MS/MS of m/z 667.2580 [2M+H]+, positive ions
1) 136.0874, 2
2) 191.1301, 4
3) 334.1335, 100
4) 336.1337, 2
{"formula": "C15H19N5O2S", "fragments": "334.1335 C15H20N5O2S+, 191.1301 C10H15N4+", "groups": "sulfonamide, pyridine, piperidine", "smiles": "O=S(=O)(c1cccnc1)N1CCC(c2nnc3n2CCC3)CC1", "instrument": "Bruker timsTOF Pro 2", "collision_energy": "stepped 20/40/60 eV", "ccs": "248.2"}
